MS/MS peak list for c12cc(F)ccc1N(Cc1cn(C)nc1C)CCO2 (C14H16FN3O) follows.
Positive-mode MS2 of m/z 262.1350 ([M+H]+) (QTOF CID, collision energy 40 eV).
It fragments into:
strong (>30%): 68.0500 109.0766
medium (5-30%): 69.0577 82.0655 95.0608 97.0764 138.0358 166.0667
weak (<5%): 80.0495 111.0247 153.0594 163.0198
CCS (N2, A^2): 161.9
